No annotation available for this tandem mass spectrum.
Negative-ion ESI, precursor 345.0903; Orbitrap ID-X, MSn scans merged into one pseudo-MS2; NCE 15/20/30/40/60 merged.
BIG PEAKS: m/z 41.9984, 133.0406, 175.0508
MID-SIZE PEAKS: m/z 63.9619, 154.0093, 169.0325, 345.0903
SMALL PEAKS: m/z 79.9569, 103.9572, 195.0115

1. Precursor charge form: [M-H]-
2. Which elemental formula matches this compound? C17H18N2O4S
3. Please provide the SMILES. CC(=O)Nc1cccc(NC(=O)CS(=O)(=O)Cc2ccccc2)c1
